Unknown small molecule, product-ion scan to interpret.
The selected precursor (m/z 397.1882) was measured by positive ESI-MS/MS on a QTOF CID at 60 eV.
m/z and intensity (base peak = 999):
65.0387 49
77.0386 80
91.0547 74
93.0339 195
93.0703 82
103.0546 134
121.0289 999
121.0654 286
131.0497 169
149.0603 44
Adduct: [M+H]+
Neutral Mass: 396.1798
Precursor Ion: C21H25N4O4+
Fragments: 131.0497 C9H7O+; 121.0654 C8H9O+; 121.0289 C7H5O2+; 103.0546 C8H7+; 93.0339 C6H5O+
Diagnostic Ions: 77.0386 = phenyl
Formula: C21H24N4O4
Rdbe: 12
Groups: amide; benzene ring; pyrrolidine
Smiles: C(CC)c1nc(-c2noc(C3CCCN3C(=O)c3ccccc3OCC)n2)co1
